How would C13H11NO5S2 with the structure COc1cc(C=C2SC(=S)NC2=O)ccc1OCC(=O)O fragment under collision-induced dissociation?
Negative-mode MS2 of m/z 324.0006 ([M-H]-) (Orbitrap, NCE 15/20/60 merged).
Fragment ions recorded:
| m/z | height (%) |
| ---: | ---: |
| 57.9751 | 100 |
| 163.9933 | 24 |
| 179.0167 | 8 |
| 250.9715 | 3 |
| 265.9941 | 65 |
| 323.9997 | 12 |
